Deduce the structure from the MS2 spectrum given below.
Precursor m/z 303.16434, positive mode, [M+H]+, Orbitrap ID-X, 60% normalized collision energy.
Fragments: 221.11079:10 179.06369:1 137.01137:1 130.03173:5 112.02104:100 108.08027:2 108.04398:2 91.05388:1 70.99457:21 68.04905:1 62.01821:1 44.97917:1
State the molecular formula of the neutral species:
C16H22N4S
Enter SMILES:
Cc1cnn(C2CC3CCC(C2)N3Cc2csc(C)n2)c1
